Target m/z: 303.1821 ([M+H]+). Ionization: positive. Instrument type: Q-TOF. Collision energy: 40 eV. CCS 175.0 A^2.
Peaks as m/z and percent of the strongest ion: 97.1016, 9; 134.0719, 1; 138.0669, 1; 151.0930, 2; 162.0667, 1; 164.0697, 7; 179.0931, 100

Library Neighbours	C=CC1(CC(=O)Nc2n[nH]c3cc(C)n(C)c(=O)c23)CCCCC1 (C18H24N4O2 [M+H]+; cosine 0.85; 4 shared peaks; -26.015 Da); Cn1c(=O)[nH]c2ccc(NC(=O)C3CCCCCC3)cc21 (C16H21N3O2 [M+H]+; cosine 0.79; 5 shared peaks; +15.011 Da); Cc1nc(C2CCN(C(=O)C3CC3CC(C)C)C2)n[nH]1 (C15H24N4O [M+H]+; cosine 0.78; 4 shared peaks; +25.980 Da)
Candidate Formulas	C8H24ClFN8O (+0.9 ppm), C16H22N4O2 (+1.8 ppm), C16H30OS2 (+3.4 ppm), C10H24F2N4O4 (-5.8 ppm), C15H26O6 (+6.2 ppm); 16 CHNOPSFCl formulas within 10 ppm
Formula	C16H22N4O2
Rdbe	8
Smiles	c1(C)cc2[nH]nc(NC(=O)C(C)C3CCCC3)c2c(=O)n1C
